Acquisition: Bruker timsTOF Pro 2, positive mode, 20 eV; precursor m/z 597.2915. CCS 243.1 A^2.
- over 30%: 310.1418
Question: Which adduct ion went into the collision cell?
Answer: [2M+Na]+
Question: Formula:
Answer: C17H21NO3
Question: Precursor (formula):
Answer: C34H42N2NaO6+
